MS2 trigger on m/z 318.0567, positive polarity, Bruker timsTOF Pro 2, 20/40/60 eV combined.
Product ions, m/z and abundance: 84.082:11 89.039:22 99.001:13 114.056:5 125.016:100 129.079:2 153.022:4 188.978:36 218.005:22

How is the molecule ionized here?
[M+H]+
Neutral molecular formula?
C13H16ClNO4S
Common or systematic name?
2-[N-(cyclopropylmethyl)-4-chloro-2-methylbenzenesulfonamido]acetic acid
In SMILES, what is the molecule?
c1(S(=O)(=O)N(CC(=O)O)CC2CC2)ccc(Cl)cc1C
